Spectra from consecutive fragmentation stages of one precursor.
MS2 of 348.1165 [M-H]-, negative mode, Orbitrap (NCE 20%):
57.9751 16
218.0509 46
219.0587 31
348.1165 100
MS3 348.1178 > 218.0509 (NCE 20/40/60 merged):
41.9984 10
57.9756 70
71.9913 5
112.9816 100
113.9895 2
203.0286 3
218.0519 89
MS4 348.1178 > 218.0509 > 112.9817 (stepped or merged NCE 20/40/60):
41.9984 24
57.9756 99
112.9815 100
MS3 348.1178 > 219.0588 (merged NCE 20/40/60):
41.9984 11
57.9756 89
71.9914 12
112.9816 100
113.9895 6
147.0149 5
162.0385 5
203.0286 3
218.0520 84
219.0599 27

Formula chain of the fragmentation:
C20H18N3OS- -(C9H8N)-> C11H10N2OS- -(C8H9)-> C3HN2OS-
C20H18N3OS- -(C9H7N)-> C11H11N2OS-
FORMULA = C20H19N3OS
NAME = 5-(1H-indol-3-ylmethyl)-3-(1-phenylethyl)-2-thioxo-4-imidazolidinone
SMILES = CC(c1ccccc1)N1C(=O)C(Cc2c[nH]c3ccccc23)NC1=S
